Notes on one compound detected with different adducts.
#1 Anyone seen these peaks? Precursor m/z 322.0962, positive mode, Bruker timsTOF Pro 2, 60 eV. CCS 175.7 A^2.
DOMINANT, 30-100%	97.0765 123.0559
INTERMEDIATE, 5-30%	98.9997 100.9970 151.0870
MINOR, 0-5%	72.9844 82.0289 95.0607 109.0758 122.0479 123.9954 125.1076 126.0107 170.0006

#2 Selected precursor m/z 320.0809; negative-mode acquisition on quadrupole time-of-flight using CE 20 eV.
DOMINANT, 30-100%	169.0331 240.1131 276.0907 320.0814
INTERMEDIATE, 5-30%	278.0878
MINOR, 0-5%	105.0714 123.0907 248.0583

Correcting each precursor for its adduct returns 321.0889 from 322.0962 as [M+H]+; 321.0882 from 320.0809 as [M-H]-.
{"formula": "C15H16ClN3O3", "fragments": "from the [M+H]+ precursor, 170.0006 C7H5ClNO2+, 151.0870 C8H11N2O+, 123.9954 C6H3ClN+, 123.0559 C6H7N2O+, 97.0765 C5H9N2+", "smiles": "CCn1nc(C)c(C(=O)Nc2cc(Cl)cc(C(=O)O)c2)c1C"}
